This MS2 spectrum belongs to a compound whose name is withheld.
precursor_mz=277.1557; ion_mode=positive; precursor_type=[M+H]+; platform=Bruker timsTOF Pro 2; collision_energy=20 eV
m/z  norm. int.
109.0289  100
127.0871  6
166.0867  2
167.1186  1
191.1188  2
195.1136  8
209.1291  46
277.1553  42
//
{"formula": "C15H20N2O3", "groups": "amide; furan", "smiles": "Cc1occc1C(=O)N1CCCN(C(=O)C2CC2)CC1"}
